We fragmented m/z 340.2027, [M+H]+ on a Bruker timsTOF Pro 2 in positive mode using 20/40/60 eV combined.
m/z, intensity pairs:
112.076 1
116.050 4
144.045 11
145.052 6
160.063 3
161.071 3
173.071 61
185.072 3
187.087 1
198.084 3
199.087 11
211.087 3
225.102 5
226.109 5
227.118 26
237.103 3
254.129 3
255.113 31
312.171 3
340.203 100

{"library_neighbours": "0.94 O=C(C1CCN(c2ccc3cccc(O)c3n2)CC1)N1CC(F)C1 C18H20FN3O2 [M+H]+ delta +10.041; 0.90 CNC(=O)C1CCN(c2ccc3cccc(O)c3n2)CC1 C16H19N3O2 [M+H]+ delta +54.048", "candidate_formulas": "C17H26FN3O3 (-1.2 ppm), C20H25N3O2 (+2.2 ppm), C19H30ClNO2 (-3.2 ppm), C12H30ClN7S (-5.2 ppm); 29 CHNOPSFCl formulas within 10 ppm", "formula": "C20H25N3O2", "precursor_ion": "C20H26N3O2+", "fragments": "255.113 C15H15N2O2+; 227.118 C14H15N2O+; 226.109 C14H14N2O+; 225.102 C14H13N2O+; 199.087 C12H11N2O+; 173.071 C10H9N2O+; 145.052 C9H7NO+; 144.045 C9H6NO+", "rdbe": "10", "name": "N-(cyclobutylmethyl)-1-(8-hydroxyquinolin-2-yl)piperidine-4-carboxamide", "smiles": "O=C(NCC1CCC1)C1CCN(c2ccc3cccc(O)c3n2)CC1"}
